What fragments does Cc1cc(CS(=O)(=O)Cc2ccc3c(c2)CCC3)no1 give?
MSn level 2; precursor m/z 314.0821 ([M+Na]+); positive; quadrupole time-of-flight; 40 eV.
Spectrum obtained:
   mass/charge      Abund (%)     annotation
============================================
        91.054             23          C7H7+
       115.055              4
       116.062             10          C9H8+
       129.071              6
       131.086            100        C10H11+
Ion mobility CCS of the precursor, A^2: 247.0
